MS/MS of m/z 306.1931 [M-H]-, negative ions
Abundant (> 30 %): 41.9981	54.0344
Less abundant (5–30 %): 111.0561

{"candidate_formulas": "C15H33NOS2 (+0.1 ppm), C10H26ClN9 (+1.3 ppm), C15H25N5O2 (-1.5 ppm), C14H29NO6 (+2.9 ppm)", "formula": "C15H25N5O2", "diagnostic_ions": "41.9981 = cyanate", "smiles": "CCNC(=O)N1CCC(NC(=O)c2cc(C(C)C)nn2C)C1", "instrument": "Orbitrap ID-X", "collision_energy": "NCE 60"}
